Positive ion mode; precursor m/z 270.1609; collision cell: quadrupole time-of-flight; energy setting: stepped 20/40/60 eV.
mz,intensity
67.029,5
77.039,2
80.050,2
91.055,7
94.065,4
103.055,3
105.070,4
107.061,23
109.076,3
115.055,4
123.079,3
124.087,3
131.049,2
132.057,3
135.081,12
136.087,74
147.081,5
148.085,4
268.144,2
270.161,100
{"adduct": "[M+H]+", "neutral_mass": "269.1528", "precursor_ion": "C16H20N3O+", "diagnostic_ions": "91.055 = benzyl/tropylium", "formula": "C16H19N3O", "groups": "methoxy; aniline nitrogen; benzene ring; pyrimidine", "smiles": "COc1ccc2c(c1)CN(c1nc(C)cc(C)n1)CC2"}
